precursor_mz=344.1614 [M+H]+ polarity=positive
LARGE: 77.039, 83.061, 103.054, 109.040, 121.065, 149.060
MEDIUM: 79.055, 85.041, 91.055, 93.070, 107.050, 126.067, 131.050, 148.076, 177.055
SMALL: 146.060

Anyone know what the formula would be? C18H21N3O4
Proposed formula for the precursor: C18H22N3O4+
Q: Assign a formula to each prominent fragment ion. 149.060 C9H9O2+, 121.065 C8H9O+, 109.040 C5H5N2O+, 103.054 C8H7+, 77.039 C6H5+
Structure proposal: C(=O)(O)C(NC(=O)c1cnn(C(C)C)c1C)c1ccc2c(c1)CCO2
Compound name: 2-(2,3-dihydro-1-benzofuran-5-yl)-2-{[5-methyl-1-(propan-2-yl)-1H-pyrazol-4-yl]formamido}acetic acid
MS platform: Bruker timsTOF Pro 2
CE: 60 eV
CCS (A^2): 193.1
